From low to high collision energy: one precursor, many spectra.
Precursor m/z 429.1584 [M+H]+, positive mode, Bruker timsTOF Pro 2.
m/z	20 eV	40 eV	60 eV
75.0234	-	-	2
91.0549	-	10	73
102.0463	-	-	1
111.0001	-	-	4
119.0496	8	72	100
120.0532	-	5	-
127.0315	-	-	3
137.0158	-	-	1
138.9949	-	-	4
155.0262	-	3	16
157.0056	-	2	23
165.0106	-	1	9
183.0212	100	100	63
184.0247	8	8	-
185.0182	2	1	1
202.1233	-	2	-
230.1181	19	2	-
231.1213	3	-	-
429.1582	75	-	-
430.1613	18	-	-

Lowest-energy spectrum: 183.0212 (C9H8ClO2+) on top. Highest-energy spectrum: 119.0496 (C8H7O+) on top.
FORMULA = C23H25ClN2O4
SMILES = Cc1ccc(C(=O)N2CCCC(C(=O)NCc3cc(Cl)c4c(c3)OCCO4)C2)cc1
